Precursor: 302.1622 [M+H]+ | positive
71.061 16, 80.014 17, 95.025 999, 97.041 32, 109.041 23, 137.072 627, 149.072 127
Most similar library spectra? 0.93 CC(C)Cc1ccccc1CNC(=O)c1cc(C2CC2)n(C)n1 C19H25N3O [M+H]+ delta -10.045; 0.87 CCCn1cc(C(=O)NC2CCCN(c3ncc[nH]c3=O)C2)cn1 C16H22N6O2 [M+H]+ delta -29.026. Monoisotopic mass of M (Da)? 301.1539. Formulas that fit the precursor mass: C7H21ClFN9O (+2.5 ppm), C15H19N5O2 (+3.5 ppm), C12H25F2NO3S (+8.6 ppm); 22 CHNOPSFCl formulas within 10 ppm. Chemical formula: C15H19N5O2. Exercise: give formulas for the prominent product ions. 149.072 C8H9N2O+, 137.072 C7H9N2O+, 95.025 C4H3N2O+. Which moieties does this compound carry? amide; pyrazole. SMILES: O=C(NCc1cc2n(n1)CCCO2)c1cnn(C2CCC2)c1. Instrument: Bruker timsTOF Pro 2. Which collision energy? 60 eV. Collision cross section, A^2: 177.6.
